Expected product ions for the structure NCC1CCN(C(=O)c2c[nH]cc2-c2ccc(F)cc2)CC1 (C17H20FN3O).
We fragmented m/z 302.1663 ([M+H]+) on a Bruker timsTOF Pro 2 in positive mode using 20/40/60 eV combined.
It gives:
> 30 %: 98.097 [C6H12N+], 115.124 [C6H15N2+], 133.046, 188.052 [C11H7FNO+] | 5–30 %: 160.056 [C10H7FN+], 302.167 [C17H21FN3O+] | ≤ 5 %: 140.050, 159.048 [C10H6FN+]
